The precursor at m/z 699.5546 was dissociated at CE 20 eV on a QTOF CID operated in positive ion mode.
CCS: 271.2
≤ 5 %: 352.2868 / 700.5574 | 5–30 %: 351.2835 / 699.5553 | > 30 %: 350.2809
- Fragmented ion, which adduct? [2M+H]+
- Assigned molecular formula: C20H35N3O2
- Fragment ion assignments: 350.2809 C20H36N3O2+
